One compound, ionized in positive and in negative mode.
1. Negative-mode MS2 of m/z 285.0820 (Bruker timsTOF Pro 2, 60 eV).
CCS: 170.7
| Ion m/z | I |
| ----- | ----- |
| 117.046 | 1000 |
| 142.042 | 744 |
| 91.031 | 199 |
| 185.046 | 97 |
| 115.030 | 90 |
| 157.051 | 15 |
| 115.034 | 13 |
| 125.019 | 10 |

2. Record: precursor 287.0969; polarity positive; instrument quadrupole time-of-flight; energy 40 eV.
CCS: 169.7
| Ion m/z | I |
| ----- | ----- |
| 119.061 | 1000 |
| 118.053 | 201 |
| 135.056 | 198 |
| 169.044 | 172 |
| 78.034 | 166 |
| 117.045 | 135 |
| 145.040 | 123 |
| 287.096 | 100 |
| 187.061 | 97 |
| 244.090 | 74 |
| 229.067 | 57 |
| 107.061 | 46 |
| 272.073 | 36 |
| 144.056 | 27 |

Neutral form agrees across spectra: 286.0893 from 285.0820 as [M-H]-; 286.0896 from 287.0969 as [M+H]+.
Formula	C14H14N4OS
Fragments	from the [M+H]+ precursor, 169.044 C7H9N2OS+, 145.040 C8H5N2O+, 119.061 C7H7N2+, 118.053 C7H6N2+, 117.045 C7H5N2+
Smiles	CCc1nc(NC(=O)c2ccc3nccn3c2)sc1C
